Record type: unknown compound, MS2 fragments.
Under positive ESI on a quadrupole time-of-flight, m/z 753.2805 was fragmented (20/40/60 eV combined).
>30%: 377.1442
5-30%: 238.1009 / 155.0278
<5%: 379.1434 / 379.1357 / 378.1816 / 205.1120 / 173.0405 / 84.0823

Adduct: [2M+H]+
Formula: C18H21FN4O2S
Groups: amide; aniline nitrogen; benzene ring; piperidine; thiazole; aryl fluoride
Smiles: CCNc1nc(C(=O)N2CCC(NC(=O)c3ccccc3F)CC2)cs1
